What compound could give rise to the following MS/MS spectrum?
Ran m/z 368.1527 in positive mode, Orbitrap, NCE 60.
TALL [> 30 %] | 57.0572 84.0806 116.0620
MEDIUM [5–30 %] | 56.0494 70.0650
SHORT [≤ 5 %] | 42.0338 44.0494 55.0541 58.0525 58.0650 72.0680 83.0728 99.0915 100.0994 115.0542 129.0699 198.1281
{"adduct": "[M+H]+", "formula": "C21H22ClN3O", "smiles": "N#Cc1ccc(OC2c3ccccc3CC2N2CCCC(N)C2)c(Cl)c1"}
